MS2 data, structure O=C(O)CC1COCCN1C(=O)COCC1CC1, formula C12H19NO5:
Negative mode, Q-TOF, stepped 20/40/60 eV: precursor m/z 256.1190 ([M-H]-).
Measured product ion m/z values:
83.013 2 C4H3O2-
129.055 7 C6H9O3-
144.066 100 C6H10NO3-
212.129 41 C11H18NO3-
256.119 86 C12H18NO5-
